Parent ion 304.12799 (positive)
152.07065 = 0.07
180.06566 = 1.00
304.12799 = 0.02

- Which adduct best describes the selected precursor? [M+H]+
- Anyone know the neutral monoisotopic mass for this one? 303.1219
- Neutral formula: C15H17N3O4
- Top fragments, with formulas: 180.06566 C9H10NO3+, 152.07065 C8H10NO2+
- Structure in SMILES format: c1cc(NC(=O)Cn2cc(OC)c(=O)cc2C)cnc1OC
- Record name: 2-(5-methoxy-2-methyl-4-oxopyridin-1(4H)-yl)-N-(6-methoxypyridin-3-yl)acetamide
- Instrument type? Orbitrap ID-X
- Energy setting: NCE 20%
